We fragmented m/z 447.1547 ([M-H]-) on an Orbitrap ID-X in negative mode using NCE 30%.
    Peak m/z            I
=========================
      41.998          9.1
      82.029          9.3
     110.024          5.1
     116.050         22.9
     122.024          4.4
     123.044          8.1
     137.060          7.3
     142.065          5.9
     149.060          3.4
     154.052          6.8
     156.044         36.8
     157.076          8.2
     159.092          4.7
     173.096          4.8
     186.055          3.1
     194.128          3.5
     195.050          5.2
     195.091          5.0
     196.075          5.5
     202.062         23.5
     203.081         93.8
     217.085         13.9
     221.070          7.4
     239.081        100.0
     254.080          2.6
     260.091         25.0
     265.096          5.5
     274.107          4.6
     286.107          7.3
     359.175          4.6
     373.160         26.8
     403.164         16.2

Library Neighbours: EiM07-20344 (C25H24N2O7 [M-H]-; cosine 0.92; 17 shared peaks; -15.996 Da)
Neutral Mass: 448.1634
Formula: C25H24N2O6
Fragments: 403.164 C24H23N2O4-, 260.091 C14H14NO4-, 217.085 C13H13O3-, 203.081 C11H11N2O2-, 202.062 C12H10O3-, 116.050 C8H6N-, 82.029 C4H4NO-, 41.998 CNO-
Neutral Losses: CO2 (carbon dioxide) to 403.164
Diagnostic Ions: 41.998 = cyanate
Class: Organic acids and derivatives > Carboxylic acids and derivatives
Smiles: C(=O)(O)C(Cc1c[nH]c2ccccc12)NC(=O)Cc1c(C)c2c(OC)cc(C)cc2oc1=O
Name: EiM07-29535
